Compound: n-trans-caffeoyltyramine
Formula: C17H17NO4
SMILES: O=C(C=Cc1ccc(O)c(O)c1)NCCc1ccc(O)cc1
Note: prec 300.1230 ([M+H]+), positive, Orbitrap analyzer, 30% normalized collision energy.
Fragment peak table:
<pre>
163.0389,100 <C9H7O3+>;
121.0646,44 <C8H9O+>;
145.0283,4 <C9H5O2+>;
300.1233,2 <C17H18NO4+>
</pre>
